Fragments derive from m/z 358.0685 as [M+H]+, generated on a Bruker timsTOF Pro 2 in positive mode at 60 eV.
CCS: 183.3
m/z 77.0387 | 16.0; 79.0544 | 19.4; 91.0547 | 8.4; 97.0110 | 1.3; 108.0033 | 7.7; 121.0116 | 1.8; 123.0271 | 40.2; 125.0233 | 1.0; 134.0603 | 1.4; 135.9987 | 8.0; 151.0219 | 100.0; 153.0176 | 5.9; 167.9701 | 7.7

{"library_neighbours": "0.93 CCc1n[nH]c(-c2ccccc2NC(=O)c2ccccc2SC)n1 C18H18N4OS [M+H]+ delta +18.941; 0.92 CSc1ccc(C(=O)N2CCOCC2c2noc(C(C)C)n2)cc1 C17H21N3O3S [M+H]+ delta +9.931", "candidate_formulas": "C12H18F2NO5PS (+0.2 ppm), C17H15N3O2S2 (+1.8 ppm), C18H16NO3PS (+6.6 ppm), C11H20ClN3O4S2 (+8.0 ppm); 126 CHNOPSFCl formulas within 10 ppm", "formula": "C17H15N3O2S2", "fragments": "151.0219 C8H7OS+, 123.0271 C7H7S+, 79.0544 C6H7+", "groups": "amide; methoxy; thioether; benzene ring", "smiles": "c1cccc(C(=O)Nc2nc(-c3cccc(OC)c3)ns2)c1SC"}
